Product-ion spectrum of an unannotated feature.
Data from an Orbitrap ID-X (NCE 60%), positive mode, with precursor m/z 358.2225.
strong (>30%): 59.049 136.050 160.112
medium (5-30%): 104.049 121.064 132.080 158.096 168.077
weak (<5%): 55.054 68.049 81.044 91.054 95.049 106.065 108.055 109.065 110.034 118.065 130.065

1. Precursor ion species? [M+H]+
2. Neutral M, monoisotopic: 357.2165
3. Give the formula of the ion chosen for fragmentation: C19H28N5O2+
4. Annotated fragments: 168.077 C7H10N3O2+, 160.112 C11H14N+, 158.096 C11H12N+, 136.050 C6H6N3O+, 132.080 C9H10N+, 104.049 C7H6N+, 81.044 C4H5N2+, 59.049 C3H7O+
5. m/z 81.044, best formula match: C4H5N2+
6. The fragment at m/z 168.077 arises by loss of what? C12H18N2
7. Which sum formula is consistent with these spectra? C19H27N5O2
8. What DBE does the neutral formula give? 9
9. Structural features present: methoxy; aniline nitrogen; urea; benzene ring; piperidine; pyrazole
10. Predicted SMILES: COCCn1ccc(NC(=O)N(C)C2CCCN(c3ccccc3)C2)n1
